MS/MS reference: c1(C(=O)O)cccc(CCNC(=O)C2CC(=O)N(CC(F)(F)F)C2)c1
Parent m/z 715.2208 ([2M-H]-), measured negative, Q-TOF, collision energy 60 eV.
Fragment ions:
(98.024; 13.2) C4H4NO2-
(110.024; 2.3) C5H4NO2-
(202.087; 100.0) C12H12NO2-
(214.087; 10.1) C13H12NO2-
(246.077; 23.6) C13H12NO4-
(258.077; 26.3) C14H12NO4-
(337.101; 7.9) C16H15F2N2O4-
(357.106; 46.4) C16H16F3N2O4-
CCS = 266.8
